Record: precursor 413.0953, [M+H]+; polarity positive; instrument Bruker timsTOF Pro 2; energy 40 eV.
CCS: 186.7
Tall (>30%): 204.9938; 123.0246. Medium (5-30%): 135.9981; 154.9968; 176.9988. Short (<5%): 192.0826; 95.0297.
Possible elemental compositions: C16H24Cl2FN2O3P (-1.3 ppm), C19H16F4N2O2S (+2.8 ppm), C11H21FO15 (+3.8 ppm), C15H21N6O2PS2 (-6.0 ppm), C11H24Cl2FN4O5P (+8.5 ppm); 258 CHNOPSFCl formulas within 10 ppm. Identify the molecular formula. C19H16F4N2O2S. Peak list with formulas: 135.9981 C7H4OS+, 123.0246 C7H4FO+, 95.0297 C6H4F+. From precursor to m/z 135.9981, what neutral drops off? C12H13F4N2O. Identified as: 1-(2-fluorobenzoyl)-4-{2-[(trifluoromethyl)sulfanyl]benzoyl}piperazine. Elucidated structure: O=C(c1ccccc1F)N1CCN(C(=O)c2ccccc2SC(F)(F)F)CC1.
